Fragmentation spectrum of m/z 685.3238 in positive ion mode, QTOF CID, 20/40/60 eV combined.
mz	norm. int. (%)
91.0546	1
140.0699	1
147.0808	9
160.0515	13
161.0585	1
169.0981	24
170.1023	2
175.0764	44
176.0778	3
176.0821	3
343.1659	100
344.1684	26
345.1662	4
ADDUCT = [2M+H]+
FORMULA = C19H22N2O4
PRECURSOR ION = C38H45N4O8+
SMILES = COCc1cc(C2CN(C(=O)C3CC3c3ccccc3OC)C2)no1
